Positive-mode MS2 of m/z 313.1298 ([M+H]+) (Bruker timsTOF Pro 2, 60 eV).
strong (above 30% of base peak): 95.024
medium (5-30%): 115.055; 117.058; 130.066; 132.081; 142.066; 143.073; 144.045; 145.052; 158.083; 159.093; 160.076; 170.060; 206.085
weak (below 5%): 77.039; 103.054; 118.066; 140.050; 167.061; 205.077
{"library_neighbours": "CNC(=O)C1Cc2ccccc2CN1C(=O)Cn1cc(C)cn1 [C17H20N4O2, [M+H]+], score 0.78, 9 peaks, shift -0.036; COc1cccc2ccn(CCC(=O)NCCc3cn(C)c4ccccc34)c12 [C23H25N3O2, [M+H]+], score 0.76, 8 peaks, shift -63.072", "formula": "C16H16N4O3", "fragments": "142.066 C10H8N+; 132.081 C9H10N+; 130.066 C9H8N+; 115.055 C9H7+; 95.024 C4H3N2O+", "diagnostic_ions": "159.093 = tryptophan immonium, 130.066 = indolylmethyl (quinolinium)", "smiles": "c12ccccc1c(CC(NC(=O)c1cc[nH]n1)C(=O)OC)c[nH]2", "name": "methyl 3-(1H-indol-3-yl)-2-[(1H-pyrazol-3-yl)formamido]propanoate"}
